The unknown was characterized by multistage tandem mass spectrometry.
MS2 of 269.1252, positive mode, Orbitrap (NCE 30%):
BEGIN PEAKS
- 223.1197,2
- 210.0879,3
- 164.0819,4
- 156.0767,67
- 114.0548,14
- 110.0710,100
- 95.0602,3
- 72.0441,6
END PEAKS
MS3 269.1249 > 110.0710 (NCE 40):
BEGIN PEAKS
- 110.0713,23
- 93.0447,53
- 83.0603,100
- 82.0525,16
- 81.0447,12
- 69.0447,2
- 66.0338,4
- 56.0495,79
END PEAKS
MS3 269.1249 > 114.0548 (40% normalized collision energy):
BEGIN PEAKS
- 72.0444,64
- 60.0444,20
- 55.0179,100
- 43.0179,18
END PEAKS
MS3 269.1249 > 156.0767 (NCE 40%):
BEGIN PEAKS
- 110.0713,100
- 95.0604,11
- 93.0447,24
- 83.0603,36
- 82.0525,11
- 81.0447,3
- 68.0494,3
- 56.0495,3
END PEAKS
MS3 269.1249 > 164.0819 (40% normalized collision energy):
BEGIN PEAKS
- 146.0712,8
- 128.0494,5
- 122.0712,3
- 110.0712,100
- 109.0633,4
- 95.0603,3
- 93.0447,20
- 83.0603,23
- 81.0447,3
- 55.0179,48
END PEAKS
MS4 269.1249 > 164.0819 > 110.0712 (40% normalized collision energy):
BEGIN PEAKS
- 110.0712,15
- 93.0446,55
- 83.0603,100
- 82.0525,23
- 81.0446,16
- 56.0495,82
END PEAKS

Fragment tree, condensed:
C11H17N4O4+ -(C6H9NO4)-> C5H8N3+
C11H17N4O4+ -(C6H9N3O2)-> C5H8NO2+
C11H17N4O4+ -(C5H7NO2)-> C6H10N3O2+
C11H17N4O4+ -(C3H7NO3)-> C8H10N3O+ -(C3H2O)-> C5H8N3+
1. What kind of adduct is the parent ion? [M+H]+
2. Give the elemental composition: C11H16N4O4
3. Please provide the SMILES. C(C)(=O)NCCC(=O)NC(Cc1cnc[nH]1)C(=O)O
4. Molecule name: Acetylcarnosine
